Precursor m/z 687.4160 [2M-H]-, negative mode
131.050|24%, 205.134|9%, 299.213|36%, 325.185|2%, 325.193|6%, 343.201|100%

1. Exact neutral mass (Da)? 344.2100
2. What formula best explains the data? C20H28N2O3
3. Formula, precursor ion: C40H55N4O6-
4. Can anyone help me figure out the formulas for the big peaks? 343.201 C20H27N2O3-, 325.193 C20H25N2O2-, 299.213 C19H27N2O-, 205.134 C12H17N2O-, 131.050 C9H7O-
5. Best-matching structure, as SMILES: CN1CCN(C(=O)CCc2ccccc2C(=O)O)C2(CCCCC2)C1
6. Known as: 2-(3-{4-methyl-1,4-diazaspiro[5.5]undecan-1-yl}-3-oxopropyl)benzoic acid
7. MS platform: Bruker timsTOF Pro 2
8. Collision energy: 60 eV
